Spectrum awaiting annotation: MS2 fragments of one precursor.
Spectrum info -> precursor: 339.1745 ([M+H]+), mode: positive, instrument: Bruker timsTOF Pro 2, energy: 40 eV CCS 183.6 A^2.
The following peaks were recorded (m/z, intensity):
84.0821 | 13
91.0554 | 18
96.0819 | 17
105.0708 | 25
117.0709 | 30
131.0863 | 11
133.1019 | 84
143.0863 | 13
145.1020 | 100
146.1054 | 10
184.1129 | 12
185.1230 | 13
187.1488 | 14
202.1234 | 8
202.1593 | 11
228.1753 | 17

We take [M+H]+, so the intact neutral weighs 339.1745 - 1.0073 = 338.1672 Da.
Formula: C17H26N2O3S, +2.4 ppm, RDBE 6 (one of 43 candidates at 10 ppm).
The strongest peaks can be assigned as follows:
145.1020 C11H13+, loss of C6H14N2O3S
133.1019 C10H13+, loss of C7H14N2O3S
117.0709 C9H9+, loss of C8H18N2O3S
105.0708 C8H9+, loss of C9H18N2O3S
91.0554 C7H7+, loss of C10H20N2O3S; benzyl/tropylium
Substructure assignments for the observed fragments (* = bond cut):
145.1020 *CC(*)c1ccc(C(C)C)cc1
133.1019 *C(*)c1ccc(C(C)C)cc1
117.0709 *c1ccc(C(C)C)cc1
Formula C17H26N2O3S - structure CNS(=O)(=O)CC(=O)N1CCCCC1c1ccc(C(C)C)cc1.
